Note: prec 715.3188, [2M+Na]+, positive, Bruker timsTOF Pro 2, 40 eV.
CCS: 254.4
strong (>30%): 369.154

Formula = C17H22N4O4
Fragments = 369.154 C17H22N4NaO4+
Rdbe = 9
